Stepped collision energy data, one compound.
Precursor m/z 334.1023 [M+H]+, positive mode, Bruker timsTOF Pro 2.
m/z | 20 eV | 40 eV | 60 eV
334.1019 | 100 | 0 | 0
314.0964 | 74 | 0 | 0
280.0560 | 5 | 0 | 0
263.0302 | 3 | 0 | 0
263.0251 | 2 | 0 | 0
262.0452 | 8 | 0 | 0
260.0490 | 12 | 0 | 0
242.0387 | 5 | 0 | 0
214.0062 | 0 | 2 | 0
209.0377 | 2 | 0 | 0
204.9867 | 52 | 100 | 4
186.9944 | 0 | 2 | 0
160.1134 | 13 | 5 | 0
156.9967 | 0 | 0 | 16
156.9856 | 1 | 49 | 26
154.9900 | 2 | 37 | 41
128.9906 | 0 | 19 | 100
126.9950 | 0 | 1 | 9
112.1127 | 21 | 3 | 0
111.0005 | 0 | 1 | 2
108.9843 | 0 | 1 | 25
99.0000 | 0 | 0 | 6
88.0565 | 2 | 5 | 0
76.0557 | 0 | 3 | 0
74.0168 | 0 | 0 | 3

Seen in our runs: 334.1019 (C15H19ClF2NO3+) tops the low-energy scan, 128.9906 (C6H3ClF+) tops the high-energy scan.
fragments	314.0964 C15H18ClFNO3+; 260.0490 C11H12ClFNO3+; 204.9867 C8H4ClF2O2+; 156.9856 C7H3ClFO+; 154.9900 C7H4ClO2+; 128.9906 C6H3ClF+; 112.1127 C7H14N+; 108.9843 C6H2Cl+
formula	C15H18ClF2NO3
smiles	CCC1CN(C(=O)c2cc(Cl)ccc2OC(F)F)CCCO1
